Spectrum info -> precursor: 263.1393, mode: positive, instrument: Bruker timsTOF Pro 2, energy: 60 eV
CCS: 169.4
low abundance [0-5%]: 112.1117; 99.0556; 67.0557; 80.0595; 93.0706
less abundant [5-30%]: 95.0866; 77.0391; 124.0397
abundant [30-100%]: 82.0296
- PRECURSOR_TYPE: [M+H-CH3OH]+
- From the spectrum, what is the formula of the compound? C15H22N2O4
- Functional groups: ester; amide; methoxy
- Annotation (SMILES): COC(=O)C1(CNC(=O)c2c(C)noc2C)CCCCC1
